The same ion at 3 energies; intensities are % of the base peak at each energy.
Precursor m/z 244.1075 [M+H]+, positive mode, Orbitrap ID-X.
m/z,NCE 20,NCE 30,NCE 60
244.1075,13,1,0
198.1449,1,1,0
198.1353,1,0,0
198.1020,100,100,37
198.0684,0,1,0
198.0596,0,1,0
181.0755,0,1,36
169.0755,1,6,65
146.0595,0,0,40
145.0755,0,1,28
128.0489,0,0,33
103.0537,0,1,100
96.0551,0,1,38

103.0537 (C8H7+) becomes the base peak at high energy, while 198.1020 (C12H12N3+) holds that role at low energy.
Question: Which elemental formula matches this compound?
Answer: C13H13N3O2
Question: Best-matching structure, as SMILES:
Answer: O=C(O)C(Cc1ccccc1)Nc1ncccn1
